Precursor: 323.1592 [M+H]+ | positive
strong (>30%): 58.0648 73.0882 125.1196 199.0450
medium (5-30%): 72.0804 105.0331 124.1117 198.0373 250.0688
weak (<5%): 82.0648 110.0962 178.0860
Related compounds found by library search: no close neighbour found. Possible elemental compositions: C10H23N6O4P (+0.3 ppm), C9H19FN8O4 (+1.8 ppm), C16H22N2O5 (-2.9 ppm); 17 CHNOPSFCl formulas within 5 ppm. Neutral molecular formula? C16H22N2O5. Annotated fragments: 105.0331 C7H5O+, 73.0882 C4H11N+, 58.0648 C3H8N+. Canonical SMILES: COC(=O)CCCNC(=O)c1ccnc(OC2CCOCC2)c1. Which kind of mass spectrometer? Orbitrap ID-X. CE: 30% (normalized).
